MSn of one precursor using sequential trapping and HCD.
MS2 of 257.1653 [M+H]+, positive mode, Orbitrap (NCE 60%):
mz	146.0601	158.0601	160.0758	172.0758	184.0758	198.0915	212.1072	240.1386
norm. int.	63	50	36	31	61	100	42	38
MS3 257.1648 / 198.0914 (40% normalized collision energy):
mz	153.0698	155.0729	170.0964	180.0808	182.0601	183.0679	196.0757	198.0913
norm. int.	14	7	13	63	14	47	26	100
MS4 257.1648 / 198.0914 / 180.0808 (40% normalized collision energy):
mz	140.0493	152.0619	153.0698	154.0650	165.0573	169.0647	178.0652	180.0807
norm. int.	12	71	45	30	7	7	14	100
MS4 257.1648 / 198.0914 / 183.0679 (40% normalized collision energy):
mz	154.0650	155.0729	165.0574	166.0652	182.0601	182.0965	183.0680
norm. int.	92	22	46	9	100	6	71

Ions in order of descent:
C16H21N2O+, minus C3H9N gives C13H12NO+, minus H2O gives C13H10N+
C16H21N2O+, minus C3H9N gives C13H12NO+, minus CH3 gives C12H9NO+
formula	C16H20N2O
smiles	CC1=CC2Cc3[nH]c(=O)ccc3C3(C1)NCCCC23
name	huperzine b
